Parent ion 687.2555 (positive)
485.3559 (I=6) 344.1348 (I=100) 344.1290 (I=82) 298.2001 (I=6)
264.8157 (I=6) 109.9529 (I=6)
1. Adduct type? [2M+H]+
2. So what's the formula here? C14H16F3N5O2
3. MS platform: Bruker timsTOF Pro 2
4. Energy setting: 40 eV
5. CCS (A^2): 226.7
